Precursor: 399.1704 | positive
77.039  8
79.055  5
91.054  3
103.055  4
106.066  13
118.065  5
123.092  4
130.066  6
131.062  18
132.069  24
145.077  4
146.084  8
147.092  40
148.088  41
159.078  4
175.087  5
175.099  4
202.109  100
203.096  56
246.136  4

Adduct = [M+H]+
Neutral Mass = 398.1622
Candidate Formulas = C20H23ClN6O (+2.4 ppm), C16H28ClF5O3 (-4.0 ppm), C18H27FN4OS2 (+5.3 ppm), C17H23FN4O6 (+7.4 ppm); 118 CHNOPSFCl formulas within 10 ppm
Formula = C20H23ClN6O
Smiles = c1ccc(Cl)cc1C1CNCCN1C(=O)c1cc(-c2c(C)nn(C)c2C)n[nH]1
Instrument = Bruker timsTOF Pro 2
Collision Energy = 60 eV
Ccs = 201.0
